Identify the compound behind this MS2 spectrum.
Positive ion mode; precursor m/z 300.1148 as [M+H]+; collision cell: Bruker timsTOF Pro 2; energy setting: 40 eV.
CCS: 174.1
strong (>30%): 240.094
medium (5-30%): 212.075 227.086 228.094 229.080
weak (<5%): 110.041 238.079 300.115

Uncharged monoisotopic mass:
299.1070
What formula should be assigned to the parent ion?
C16H15FN3O2+
Write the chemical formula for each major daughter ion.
240.094 C14H11FN3+, 238.079 C14H9FN3+, 228.094 C13H11FN3+, 212.075 C13H9FN2+
How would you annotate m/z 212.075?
C13H9FN2+
Which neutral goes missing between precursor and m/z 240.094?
C2H4O2
So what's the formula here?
C16H14FN3O2
Index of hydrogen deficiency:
11
Identify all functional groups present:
amide, methoxy, benzene ring, imidazole, aryl fluoride
Compound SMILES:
COCC(=O)Nc1ccc(-c2nc3cc(F)ccc3[nH]2)cc1
